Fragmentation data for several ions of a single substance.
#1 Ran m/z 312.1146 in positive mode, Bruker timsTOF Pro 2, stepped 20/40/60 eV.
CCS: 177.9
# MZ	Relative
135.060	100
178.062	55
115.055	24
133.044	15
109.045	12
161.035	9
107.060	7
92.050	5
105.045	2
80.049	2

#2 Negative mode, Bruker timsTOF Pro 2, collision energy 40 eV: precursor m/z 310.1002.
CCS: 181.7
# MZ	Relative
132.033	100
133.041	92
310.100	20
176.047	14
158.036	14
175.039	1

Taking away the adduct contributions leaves 311.1073 from 312.1146 as [M+H]+, 311.1075 from 310.1002 as [M-H]-.
Give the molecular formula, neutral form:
C17H14FN3O2
Main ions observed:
from the [M-H]- precursor, 176.047 C8H6N3O2-; 158.036 C8H4N3O-; 133.041 C7H5N2O-; 132.033 C7H4N2O-
Compound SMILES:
O=C(NC1CCc2ccc(F)cc21)c1ccc2[nH]c(=O)[nH]c2c1
